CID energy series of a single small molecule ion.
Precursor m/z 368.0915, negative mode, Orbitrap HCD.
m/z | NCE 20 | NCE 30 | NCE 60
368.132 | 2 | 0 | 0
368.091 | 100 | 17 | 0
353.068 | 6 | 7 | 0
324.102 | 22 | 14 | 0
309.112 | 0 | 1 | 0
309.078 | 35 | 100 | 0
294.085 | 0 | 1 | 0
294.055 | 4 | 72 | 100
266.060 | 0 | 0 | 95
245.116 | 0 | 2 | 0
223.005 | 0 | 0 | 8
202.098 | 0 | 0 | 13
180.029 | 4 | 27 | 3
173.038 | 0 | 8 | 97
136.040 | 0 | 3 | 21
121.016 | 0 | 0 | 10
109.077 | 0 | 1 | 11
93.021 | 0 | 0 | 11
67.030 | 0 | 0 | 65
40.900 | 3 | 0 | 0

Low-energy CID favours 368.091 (C15H18N3O6S-), whereas high-energy CID favours 294.055 (C12H12N3O4S-).
adduct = [M-H]-
formula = C15H19N3O6S
smiles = COc1cc(C(=O)O)cc(NS(=O)(=O)c2cnn(C(C)C)c2)c1OC
